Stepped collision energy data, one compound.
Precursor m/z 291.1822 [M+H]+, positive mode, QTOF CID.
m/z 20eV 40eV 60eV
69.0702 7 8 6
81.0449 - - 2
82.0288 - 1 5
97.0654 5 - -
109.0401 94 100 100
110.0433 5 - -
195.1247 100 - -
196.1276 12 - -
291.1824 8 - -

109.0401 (C5H5N2O+) becomes the base peak at high energy, while 195.1247 (C9H15N4O+) holds that role at low energy.
1. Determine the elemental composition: C15H22N4O2
2. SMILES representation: Cn1cc(C(=O)N2CCN(C(=O)C3CCCC3)CC2)cn1
